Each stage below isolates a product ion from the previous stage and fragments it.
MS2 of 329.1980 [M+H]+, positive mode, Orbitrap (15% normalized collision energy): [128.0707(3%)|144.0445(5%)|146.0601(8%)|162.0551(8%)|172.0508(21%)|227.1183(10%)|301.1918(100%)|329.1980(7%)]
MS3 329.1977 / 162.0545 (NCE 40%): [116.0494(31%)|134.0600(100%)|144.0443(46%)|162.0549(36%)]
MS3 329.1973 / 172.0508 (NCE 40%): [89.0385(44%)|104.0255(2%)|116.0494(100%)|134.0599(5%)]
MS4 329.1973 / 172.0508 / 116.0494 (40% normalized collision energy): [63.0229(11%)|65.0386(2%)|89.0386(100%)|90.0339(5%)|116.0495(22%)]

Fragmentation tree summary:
C18H25N4O2+, minus C9H19NO gives C9H6N3O+, minus CN2O gives C8H6N+
Best-fit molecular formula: C18H24N4O2
Annotation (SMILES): CC(C)COC1CCN(C(=O)c2ccccc2-n2ccnn2)CC1
